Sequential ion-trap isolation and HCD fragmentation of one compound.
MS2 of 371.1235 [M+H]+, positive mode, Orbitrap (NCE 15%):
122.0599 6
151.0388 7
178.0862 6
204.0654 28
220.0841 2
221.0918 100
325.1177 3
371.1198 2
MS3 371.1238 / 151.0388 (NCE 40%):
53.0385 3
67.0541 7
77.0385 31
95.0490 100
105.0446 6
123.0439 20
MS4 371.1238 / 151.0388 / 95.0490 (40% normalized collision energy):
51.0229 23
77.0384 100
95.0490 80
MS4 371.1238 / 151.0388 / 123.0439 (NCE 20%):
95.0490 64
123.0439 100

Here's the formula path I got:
C19H19N2O6+, minus C11H12N2O3 gives C8H7O3+, minus C2O2 gives C6H7O+
C19H19N2O6+, minus C11H12N2O3 gives C8H7O3+, minus CO gives C7H7O2+
Question: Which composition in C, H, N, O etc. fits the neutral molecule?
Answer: C19H18N2O6
Question: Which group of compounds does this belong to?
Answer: Organic acids and derivatives / Carboxylic acids and derivatives
Question: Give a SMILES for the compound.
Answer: COc1ccc(OC)c2[nH]c(C(=O)NC(C(=O)O)c3ccc(O)cc3)cc12
